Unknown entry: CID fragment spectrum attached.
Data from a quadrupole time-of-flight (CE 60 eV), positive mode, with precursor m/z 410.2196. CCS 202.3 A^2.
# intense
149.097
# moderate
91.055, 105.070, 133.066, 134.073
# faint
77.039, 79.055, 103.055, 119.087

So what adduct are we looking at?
[M+H]+
State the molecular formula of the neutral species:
C22H27N5O3
Write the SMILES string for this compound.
N1(Cc2cc(C)c(OC)c(C)c2)CCC(OC)(c2nc(-c3cnccn3)no2)CC1
